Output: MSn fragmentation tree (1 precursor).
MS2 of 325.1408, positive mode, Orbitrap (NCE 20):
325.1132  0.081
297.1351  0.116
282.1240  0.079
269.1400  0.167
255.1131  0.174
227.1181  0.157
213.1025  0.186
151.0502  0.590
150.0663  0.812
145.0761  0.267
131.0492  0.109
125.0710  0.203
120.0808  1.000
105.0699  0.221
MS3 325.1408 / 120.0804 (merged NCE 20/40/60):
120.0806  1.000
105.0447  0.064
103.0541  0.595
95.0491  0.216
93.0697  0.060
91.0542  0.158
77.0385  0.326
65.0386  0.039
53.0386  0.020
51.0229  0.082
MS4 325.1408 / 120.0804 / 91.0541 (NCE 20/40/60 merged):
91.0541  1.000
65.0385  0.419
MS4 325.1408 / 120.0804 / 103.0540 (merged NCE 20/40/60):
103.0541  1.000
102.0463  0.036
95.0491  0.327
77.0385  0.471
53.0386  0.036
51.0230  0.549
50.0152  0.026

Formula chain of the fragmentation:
C16H17N6O2+, minus C8H7N5O2 gives C8H10N+, minus CH3N gives C7H7+
C16H17N6O2+, minus C8H7N5O2 gives C8H10N+, minus H3N gives C8H7+
PRECURSOR_TYPE:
[M+H]+
Which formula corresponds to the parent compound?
C16H16N6O2
In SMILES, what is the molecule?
COc1ncccc1NC(=O)C(Cc1ccccc1)n1cnnn1
